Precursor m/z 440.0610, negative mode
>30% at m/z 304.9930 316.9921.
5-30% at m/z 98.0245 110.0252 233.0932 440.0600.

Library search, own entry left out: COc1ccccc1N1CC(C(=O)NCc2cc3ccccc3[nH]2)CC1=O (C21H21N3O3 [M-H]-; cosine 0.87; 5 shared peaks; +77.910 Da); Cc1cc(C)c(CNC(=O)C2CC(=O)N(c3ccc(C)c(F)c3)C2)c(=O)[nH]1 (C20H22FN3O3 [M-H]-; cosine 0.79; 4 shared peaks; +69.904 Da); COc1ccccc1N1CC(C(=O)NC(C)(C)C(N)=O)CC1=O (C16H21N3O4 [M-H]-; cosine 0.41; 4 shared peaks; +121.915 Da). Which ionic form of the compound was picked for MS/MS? [M-H]-. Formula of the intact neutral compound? C21H20BrN3O3. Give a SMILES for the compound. COc1ccc(N2CC(C(=O)NCc3cc4cc(Br)ccc4[nH]3)CC2=O)cc1. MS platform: Bruker timsTOF Pro 2. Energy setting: 20 eV. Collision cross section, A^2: 211.7.
